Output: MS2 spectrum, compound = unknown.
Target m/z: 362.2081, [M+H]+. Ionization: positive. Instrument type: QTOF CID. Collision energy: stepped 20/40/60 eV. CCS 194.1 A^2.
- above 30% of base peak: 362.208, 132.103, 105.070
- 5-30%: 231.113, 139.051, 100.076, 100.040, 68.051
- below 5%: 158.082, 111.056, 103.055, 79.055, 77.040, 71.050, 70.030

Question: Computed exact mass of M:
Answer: 361.2002
Question: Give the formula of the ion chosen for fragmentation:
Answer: C19H28N3O4+
Question: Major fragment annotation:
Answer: 231.113 C13H15N2O2+; 139.051 C6H7N2O2+; 132.103 C6H14NO2+; 105.070 C8H9+; 100.076 C5H10NO+; 100.040 C4H6NO2+; 79.055 C6H7+; 68.051 C4H6N+
Question: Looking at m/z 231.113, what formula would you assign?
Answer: C13H15N2O2+
Question: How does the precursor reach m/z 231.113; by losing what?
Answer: C6H13NO2
Question: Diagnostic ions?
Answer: 77.040 = phenyl
Question: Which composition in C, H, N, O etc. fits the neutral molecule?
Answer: C19H27N3O4
Question: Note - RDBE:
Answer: 8
Question: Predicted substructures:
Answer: lactam; methoxy; urea; benzene ring; pyrrolidine
Question: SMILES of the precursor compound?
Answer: COC1CN(C(=O)NC2CCN(Cc3ccc(C)cc3)C2=O)CC1OC
